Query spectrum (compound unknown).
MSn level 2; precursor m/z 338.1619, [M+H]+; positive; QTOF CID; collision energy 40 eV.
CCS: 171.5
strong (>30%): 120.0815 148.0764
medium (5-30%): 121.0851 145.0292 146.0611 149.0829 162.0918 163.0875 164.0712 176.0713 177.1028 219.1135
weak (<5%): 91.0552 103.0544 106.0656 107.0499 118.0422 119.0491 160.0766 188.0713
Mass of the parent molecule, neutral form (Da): 337.1539. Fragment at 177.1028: C10H13N2O+. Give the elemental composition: C18H19N5O2. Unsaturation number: 12. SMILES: c1cc(C(=O)NC)ccc1CN(C)C(=O)Cn1nnc2ccccc21. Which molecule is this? 4-{[2-(1H-1,2,3-benzotriazol-1-yl)-N-methylacetamido]methyl}-N-methylbenzamide.
